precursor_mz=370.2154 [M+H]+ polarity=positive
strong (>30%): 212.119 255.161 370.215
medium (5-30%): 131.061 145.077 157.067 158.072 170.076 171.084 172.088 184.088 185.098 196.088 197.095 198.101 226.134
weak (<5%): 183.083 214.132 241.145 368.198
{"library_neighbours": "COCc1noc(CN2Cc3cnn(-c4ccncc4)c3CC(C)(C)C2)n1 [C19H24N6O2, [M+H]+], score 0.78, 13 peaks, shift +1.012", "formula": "C19H24FN7", "smiles": "N1(Cc2ncnn2CCF)Cc2cnn(-c3ccncc3)c2CC(C)(C)C1", "instrument": "Bruker timsTOF Pro 2", "collision_energy": "stepped 20/40/60 eV", "ccs": "190.1"}
